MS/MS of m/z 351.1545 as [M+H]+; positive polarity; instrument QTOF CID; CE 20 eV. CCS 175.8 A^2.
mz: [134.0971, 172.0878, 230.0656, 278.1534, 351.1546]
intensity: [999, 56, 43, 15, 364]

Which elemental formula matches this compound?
C16H17F3N6
Annotated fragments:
230.0656 C8H7F3N5+, 134.0971 C9H12N+
Which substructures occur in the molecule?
aniline nitrogen, benzene ring, imidazole, pyrimidine, trifluoromethyl
Assigned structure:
c1c(CN(C)c2nc(C(F)(F)F)nc3[nH]cnc23)cccc1N(C)C
